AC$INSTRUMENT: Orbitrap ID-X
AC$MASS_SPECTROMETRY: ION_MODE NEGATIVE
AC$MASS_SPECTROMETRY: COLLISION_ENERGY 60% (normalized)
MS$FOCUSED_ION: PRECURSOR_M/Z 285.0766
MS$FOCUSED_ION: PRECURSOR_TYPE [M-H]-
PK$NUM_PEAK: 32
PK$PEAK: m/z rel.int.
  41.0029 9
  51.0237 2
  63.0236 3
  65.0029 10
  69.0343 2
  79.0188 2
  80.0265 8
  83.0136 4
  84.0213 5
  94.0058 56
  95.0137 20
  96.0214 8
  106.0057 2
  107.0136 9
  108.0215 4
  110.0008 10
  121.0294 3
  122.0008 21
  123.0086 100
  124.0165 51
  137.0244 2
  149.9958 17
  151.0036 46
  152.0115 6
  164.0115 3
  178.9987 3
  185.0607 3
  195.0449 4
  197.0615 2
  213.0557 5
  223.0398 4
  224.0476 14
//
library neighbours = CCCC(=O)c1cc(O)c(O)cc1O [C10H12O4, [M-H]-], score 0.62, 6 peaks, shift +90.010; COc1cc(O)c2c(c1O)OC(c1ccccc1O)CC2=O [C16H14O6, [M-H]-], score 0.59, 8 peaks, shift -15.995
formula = C16H14O5
fragments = 124.0165 C6H4O3-, 123.0086 C6H3O3-, 94.0058 C5H2O2-
class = O-methylated flavonoids
np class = Shikimates and Phenylpropanoids / Flavonoids / Dihydroflavonols
smiles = COc1cc2c(cc1O)OC(c1ccccc1)C(O)C2=O
name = 7-Hydroxy-6-methoxydihydroflavonol
main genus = Propolis
